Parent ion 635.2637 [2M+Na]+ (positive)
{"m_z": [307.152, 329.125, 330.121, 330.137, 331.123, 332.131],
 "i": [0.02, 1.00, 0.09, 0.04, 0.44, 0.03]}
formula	C14H19ClN6
fragments	329.125 C14H19ClN6Na+
smiles	n1cc(Cl)cnc1N1CCC(c2nncn2C(C)C)CC1
instrument	Bruker timsTOF Pro 2
collision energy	40 eV
ccs	247.1
